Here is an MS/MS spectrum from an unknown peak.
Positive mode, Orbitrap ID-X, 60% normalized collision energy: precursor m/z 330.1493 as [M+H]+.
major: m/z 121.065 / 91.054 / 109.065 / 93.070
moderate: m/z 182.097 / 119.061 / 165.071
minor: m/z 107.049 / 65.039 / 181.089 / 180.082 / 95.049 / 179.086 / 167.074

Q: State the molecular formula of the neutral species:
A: C22H19NO2
Q: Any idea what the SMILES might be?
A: COc1ccccc1CC(=O)Nc1ccc2c(c1)Cc1ccccc1-2
